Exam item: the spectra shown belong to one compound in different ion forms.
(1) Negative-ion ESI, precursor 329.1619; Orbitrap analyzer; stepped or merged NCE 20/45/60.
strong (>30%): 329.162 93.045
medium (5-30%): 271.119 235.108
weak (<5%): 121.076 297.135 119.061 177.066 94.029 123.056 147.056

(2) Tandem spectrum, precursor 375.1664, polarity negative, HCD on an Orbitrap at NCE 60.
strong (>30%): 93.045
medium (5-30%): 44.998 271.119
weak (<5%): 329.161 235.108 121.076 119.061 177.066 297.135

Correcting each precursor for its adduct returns 330.1692 from 329.1619 as [M-H]-; 330.1682 from 375.1664 as [M+HCOO]-.
- Suggest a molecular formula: C17H22N4O3
- Fragment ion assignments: from the [M-H]- precursor, 297.135 C16H17N4O2-, 271.119 C14H15N4O2-, 235.108 C12H15N2O3-, 121.076 C7H9N2-, 93.045 C5H5N2-
- Which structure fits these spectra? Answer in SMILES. COCCOc1cc(CNC(=O)C2CCc3nc[nH]c3C2)ccn1
